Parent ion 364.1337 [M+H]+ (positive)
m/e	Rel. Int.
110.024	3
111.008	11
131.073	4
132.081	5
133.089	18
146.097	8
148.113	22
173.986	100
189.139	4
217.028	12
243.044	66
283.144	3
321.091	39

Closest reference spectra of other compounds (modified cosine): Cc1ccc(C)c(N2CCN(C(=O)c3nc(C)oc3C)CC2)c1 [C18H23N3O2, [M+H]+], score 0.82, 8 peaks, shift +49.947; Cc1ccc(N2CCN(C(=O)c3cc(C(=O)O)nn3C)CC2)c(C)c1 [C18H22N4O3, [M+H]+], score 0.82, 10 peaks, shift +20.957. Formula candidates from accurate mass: C17H21N3O4S (+3.2 ppm), C15H23F2N3OS2 (+3.8 ppm), C10H21F3N5O4P (-5.2 ppm), C19H22ClNO4 (+7.4 ppm), C10H18FN9O3S (+7.4 ppm); 95 CHNOPSFCl formulas within 10 ppm. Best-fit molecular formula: C17H21N3O4S. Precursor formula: C17H22N3O4S+. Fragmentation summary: 321.091 C15H17N2O4S+, 173.986 C5H4NO4S+, 148.113 C10H14N+. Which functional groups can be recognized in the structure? amide; aniline nitrogen; sulfonamide; benzene ring; piperazine; furan. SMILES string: Cc1cccc(N2CCN(C(=O)c3ccc(S(N)(=O)=O)o3)CC2)c1C. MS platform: Bruker timsTOF Pro 2. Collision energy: 40 eV. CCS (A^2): 190.1.
